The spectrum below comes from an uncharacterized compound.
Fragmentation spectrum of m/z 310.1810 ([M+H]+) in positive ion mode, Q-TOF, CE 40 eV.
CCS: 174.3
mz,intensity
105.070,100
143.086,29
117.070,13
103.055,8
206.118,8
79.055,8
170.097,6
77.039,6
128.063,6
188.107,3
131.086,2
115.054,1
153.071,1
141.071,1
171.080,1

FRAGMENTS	206.118 C12H16NO2+; 170.097 C12H12N+; 143.086 C11H11+; 117.070 C9H9+; 105.070 C8H9+; 103.055 C8H7+; 79.055 C6H7+; 77.039 C6H5+
DIAGNOSTIC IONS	77.039 = phenyl
FORMULA	C20H23NO2
RDBE	10
GROUPS	carboxylic acid, tertiary amine, benzene ring, piperidine
NAME	2-[1-(1-phenylethyl)piperidin-4-yl]benzoic acid
SMILES	CC(c1ccccc1)N1CCC(c2ccccc2C(=O)O)CC1
